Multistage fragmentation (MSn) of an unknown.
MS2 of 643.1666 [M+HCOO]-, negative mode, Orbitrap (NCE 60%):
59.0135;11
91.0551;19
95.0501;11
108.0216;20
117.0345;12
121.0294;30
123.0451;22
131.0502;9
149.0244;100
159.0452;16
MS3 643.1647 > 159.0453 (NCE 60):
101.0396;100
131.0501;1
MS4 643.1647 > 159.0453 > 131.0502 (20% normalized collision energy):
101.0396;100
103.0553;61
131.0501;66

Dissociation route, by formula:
C31H31O15- -(C21H24O13)-> C10H7O2- -(CO)-> C9H7O-
From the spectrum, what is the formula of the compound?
C30H30O13
Identify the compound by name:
Jacaglabroside b
Structure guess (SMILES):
O=C1C=CC(O)(CC(=O)OCC2OC(OC(=O)CC3(O)C=CC(=O)C=C3)C(OC(=O)Cc3ccccc3)C(O)C2O)C=C1
